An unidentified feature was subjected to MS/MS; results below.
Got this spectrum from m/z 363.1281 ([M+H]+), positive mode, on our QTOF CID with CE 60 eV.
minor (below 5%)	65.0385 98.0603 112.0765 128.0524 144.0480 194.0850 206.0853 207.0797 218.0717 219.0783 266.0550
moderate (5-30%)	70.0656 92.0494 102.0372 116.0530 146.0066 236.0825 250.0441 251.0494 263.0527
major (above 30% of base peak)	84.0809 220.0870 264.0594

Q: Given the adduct [M+H]+, what is the neutral mass? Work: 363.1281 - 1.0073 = 362.1208 Da.
10 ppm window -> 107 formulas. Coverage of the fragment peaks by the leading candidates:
C20H18N4OS +1.9 ppm, 94%
C18H23N2O2PS -2.7 ppm, 96%
C10H16F2N10OS +3.0 ppm, 94%
Tied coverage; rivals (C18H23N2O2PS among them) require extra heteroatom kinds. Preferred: C20H18N4OS, +1.9 ppm, RDBE 14.
Key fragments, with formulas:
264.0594 C15H10N3S+, loss of C5H9NO
250.0441 C14H8N3S+, loss of C6H11NO
220.0870 C14H10N3+, loss of C6H9NOS
116.0530 C5H10NS+, loss of C15H9N3O
84.0809 C5H10N+, loss of C15H9N3OS
Rough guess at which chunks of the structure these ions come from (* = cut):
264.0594 *CSc1nc2ccccc2c2nc3ccccc3n12
250.0441 *Sc1nc2ccccc2c2nc3ccccc3n12
220.0870 *c1nc2ccccc2c2nc3ccccc3n12
This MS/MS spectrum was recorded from N1(C(=O)CSc2nc3ccccc3c3nc4ccccc4n23)CCCC1, which has the formula C20H18N4OS.
